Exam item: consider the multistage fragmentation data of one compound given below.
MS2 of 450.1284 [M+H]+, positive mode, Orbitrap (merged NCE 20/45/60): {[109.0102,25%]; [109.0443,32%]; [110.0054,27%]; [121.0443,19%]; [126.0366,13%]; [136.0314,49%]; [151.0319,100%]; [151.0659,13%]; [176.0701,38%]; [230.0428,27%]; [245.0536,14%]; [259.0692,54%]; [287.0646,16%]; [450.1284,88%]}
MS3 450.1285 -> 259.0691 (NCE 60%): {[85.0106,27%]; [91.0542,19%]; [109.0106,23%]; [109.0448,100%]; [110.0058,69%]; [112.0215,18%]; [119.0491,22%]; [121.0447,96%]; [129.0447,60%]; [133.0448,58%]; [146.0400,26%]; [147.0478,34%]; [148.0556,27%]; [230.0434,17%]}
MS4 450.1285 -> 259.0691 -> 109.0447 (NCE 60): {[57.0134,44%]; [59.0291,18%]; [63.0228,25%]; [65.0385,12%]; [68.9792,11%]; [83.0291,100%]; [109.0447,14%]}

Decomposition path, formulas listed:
C24H21FN3O3S+ -(C10H9NO3)-> C14H12FN2S+ -(C7H6N2S)-> C7H6F+
Formula: C24H20FN3O3S
Smiles: O=C1NCCc2c(OCC(=O)N3N=C(c4cccs4)CC3c3ccc(F)cc3)cccc21
